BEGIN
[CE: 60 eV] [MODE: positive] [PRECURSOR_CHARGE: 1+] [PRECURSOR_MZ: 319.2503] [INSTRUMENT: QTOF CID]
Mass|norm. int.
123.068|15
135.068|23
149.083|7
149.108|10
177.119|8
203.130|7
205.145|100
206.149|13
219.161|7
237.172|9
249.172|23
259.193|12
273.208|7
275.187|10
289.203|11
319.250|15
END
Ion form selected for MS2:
[M+H]+
Elemental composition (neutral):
C18H30N4O
2D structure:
CCCC1(O)CCN(c2cc(N3CCCC(C)C3)ncn2)CC1
